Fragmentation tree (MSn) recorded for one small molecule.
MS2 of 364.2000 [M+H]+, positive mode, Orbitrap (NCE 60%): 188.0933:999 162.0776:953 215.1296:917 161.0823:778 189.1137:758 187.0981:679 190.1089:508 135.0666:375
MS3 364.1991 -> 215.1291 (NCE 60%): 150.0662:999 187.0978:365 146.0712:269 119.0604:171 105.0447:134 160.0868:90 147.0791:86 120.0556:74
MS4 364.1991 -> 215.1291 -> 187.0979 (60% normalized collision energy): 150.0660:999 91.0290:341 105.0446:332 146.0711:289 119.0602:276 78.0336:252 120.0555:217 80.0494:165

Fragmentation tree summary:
C18H22N9+ -(C6H7N5)-> C12H15N4+ -(C2H4)-> C10H11N4+
Q: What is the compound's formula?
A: C18H21N9
Q: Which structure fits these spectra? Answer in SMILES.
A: Cc1cc2c(N3CCCN(c4ccc5nnc(C)n5n4)CC3)nccn2n1
